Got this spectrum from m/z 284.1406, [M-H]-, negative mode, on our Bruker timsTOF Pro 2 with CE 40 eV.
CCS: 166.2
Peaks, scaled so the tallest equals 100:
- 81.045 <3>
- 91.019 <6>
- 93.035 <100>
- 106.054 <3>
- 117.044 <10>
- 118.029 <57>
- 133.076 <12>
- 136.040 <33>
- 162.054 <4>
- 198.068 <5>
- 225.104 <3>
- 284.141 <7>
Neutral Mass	285.1477
Precursor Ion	C16H18N3O2-
Fragments	198.068 C11H8N3O-; 162.054 C9H8NO2-; 136.040 C7H6NO2-; 133.076 C8H9N2-; 118.029 C7H4NO-; 117.044 C7H5N2-; 93.035 C6H5O-; 91.019 C6H3O-
Formula	C16H19N3O2
Rdbe	9
Groups	amide; methoxy; benzene ring; piperidine; imidazole
Smiles	COc1ccccc1C(=O)N1CCCCC1c1ncc[nH]1
